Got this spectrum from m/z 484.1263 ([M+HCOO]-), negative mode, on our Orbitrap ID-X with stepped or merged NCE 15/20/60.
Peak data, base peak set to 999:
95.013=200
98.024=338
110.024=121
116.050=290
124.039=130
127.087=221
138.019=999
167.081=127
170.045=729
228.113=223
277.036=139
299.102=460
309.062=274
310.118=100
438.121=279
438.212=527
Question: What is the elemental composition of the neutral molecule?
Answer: C23H22ClN3O4
Question: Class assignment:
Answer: Hybrid peptides
Question: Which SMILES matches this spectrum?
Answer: COC(=O)C(Cc1c[nH]c2ccccc12)NC(=O)C1CC(=O)N(c2ccccc2Cl)C1
